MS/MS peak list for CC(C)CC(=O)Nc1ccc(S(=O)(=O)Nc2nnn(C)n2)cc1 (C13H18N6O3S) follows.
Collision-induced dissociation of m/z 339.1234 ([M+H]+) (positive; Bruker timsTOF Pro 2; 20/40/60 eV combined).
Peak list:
339.125	100 (C13H19N6O3S+)
255.067	7 (C8H11N6O2S+)
240.070	42 (C11H14NO3S+)
224.075	17 (C11H14NO2S+)
178.123	21 (C11H16NO+)
177.115	26
176.108	16 (C11H14NO+)
156.012	30 (C6H6NO2S+)
140.017	54 (C6H6NOS+)
108.045	38
93.058	51 (C6H7N+)
92.051	31 (C6H6N+)
